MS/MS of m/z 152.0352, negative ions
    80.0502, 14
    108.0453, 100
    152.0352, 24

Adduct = [M-H]-
Candidate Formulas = C5H9F2NS (+0.7 ppm), C7H7NO3 (-0.8 ppm)
Formula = C7H7NO3
Precursor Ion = C7H6NO3-
Class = Pyridines and derivatives
Smiles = Cc1cc(C(=O)O)cc(=O)[nH]1
Instrument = Orbitrap ID-X
Collision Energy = stepped or merged NCE 15/20/60
